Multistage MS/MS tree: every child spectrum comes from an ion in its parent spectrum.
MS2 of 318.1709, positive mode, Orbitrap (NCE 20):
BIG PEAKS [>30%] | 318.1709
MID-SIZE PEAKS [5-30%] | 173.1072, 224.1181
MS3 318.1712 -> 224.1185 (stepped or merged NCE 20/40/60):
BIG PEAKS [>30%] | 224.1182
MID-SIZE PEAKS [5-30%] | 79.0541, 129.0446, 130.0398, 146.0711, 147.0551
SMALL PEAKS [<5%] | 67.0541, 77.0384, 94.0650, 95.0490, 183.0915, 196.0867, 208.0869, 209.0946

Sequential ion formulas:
C19H20N5+ -(C5H6N2)-> C14H14N3+
Which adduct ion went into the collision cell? [M+H]+. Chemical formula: C19H19N5. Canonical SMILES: c1ccc(N2CC3CCN(c4cnc5ccccc5n4)C3C2)nc1.
